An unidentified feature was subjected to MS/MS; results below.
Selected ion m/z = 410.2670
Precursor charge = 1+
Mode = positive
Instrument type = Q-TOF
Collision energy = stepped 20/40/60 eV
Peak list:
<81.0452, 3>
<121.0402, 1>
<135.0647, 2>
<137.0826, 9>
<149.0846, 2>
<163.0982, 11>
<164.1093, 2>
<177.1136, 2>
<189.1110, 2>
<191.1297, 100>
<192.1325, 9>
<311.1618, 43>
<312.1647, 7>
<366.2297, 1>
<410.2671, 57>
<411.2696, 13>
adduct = [M+H]+
formula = C22H31N7O
smiles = CNc1cc(N2CCCC2CNc2ccc(C(=O)N3CCC(C)CC3)cn2)ncn1
name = N-methyl-6-[2-({[5-(4-methylpiperidine-1-carbonyl)pyridin-2-yl]amino}methyl)pyrrolidin-1-yl]pyrimidin-4-amine
